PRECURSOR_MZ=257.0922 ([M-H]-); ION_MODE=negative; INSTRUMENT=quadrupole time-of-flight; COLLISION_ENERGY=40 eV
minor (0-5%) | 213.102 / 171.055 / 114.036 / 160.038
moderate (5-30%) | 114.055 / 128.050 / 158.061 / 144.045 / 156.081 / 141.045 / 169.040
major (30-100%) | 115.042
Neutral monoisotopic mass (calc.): 258.1004
Precursor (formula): C14H13N2O3-
Which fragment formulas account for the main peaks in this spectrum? 158.061 C10H8NO-; 144.045 C9H6NO-; 141.045 C9H5N2-; 128.050 C9H6N-; 114.055 C5H8NO2-
State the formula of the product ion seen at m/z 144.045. C9H6NO-
Loss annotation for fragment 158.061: C4H5NO2
What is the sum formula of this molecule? C14H14N2O3
rdbe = 9
Which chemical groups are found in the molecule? carboxylic acid, amide, benzene ring, indole
2D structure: O=C(O)CN(C(=O)c1cccc2[nH]ccc12)C1CC1
